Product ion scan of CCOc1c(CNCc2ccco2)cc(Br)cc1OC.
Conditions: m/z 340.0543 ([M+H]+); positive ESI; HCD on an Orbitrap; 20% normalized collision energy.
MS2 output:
M/Z|norm. int.|Ion
81.0333|1.000|C5H5O+
108.0568|0.042|
109.0647|0.034|
136.0519|0.226|
164.0833|0.064|C10H12O2+
212.9912|0.025|C9H10BrO+
213.9626|0.052|C8H7BrO2+
214.9704|0.168|C8H8BrO2+
227.9783|0.027|C9H9BrO2+
243.0017|0.961|C10H12BrO2+
323.0279|0.030|C15H16BrO3+
340.0542|0.086|C15H19BrNO3+
